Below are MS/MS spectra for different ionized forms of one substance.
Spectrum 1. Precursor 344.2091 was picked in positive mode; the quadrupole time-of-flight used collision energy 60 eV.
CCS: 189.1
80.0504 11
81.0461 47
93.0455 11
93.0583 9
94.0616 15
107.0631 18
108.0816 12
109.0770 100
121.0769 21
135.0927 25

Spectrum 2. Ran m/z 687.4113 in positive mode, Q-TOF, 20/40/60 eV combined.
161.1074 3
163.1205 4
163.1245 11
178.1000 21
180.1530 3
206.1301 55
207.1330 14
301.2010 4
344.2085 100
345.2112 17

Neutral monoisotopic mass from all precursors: 343.2018 from 344.2091 as [M+H]+, 343.2020 from 687.4113 as [2M+H]+.
FORMULA	C18H25N5O2
FRAGMENTS	from the [M+H]+ precursor, 135.0927 C8H11N2+; 121.0769 C7H9N2+; 109.0770 C6H9N2+; 107.0631 C6H7N2+; 81.0461 C4H5N2+
SMILES	CCn1cc(C2CCN(C(=O)Nc3c(C)noc3C3CC3)CC2)cn1
NAME	N-(5-cyclopropyl-3-methyl-1,2-oxazol-4-yl)-4-(1-ethyl-1H-pyrazol-4-yl)piperidine-1-carboxamide
